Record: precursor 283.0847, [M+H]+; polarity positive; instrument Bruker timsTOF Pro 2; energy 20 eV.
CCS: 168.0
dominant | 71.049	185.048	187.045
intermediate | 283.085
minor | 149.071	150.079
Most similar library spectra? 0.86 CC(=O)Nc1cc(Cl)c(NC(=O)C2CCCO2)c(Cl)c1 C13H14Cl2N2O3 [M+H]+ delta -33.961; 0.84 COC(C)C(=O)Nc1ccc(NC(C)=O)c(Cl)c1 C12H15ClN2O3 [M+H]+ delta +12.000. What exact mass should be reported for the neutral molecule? 282.0771. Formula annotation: C13H15ClN2O3. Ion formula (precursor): C13H16ClN2O3+. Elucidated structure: CC(=O)Nc1ccc(NC(=O)C2CCCO2)cc1Cl.
